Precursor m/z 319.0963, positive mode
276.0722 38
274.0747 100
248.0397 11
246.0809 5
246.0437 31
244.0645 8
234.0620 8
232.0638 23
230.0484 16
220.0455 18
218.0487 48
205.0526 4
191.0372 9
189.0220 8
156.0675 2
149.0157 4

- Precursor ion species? [M+H]+
- Neutral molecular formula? C15H15ClN4O2
- MS2 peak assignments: 274.0747 C14H13ClN3O+; 246.0437 C12H9ClN3O+; 244.0645 C13H11ClN3+; 232.0638 C12H11ClN3+; 230.0484 C12H9ClN3+; 218.0487 C11H9ClN3+; 191.0372 C10H8ClN2+; 189.0220 C10H6ClN2+
- Observed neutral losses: CH3NO (formamide (or NH3 + CO)) to 274.0747
- Structure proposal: NC(=O)C1CN(c2ccc(-c3ccccc3Cl)nn2)CCO1
- Which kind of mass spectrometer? Bruker timsTOF Pro 2
- CE: 40 eV
- Collision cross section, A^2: 170.8
